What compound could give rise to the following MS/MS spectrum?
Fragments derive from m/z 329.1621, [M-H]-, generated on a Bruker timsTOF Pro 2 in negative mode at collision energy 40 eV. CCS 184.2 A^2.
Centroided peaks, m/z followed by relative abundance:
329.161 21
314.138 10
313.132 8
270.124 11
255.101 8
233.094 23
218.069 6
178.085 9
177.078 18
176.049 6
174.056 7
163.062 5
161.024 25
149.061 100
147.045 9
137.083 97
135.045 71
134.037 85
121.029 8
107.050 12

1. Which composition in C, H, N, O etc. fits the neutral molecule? C17H22N4O3
2. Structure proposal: COc1ccc(CCC(=O)Nc2nnc3n2CCCC3)cc1OC
